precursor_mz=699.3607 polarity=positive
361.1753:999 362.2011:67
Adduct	[2M+Na]+
Neutral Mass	338.1855
Formula	C18H22N6O
Instrument	Bruker timsTOF Pro 2
Collision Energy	60 eV
Ccs	281.5
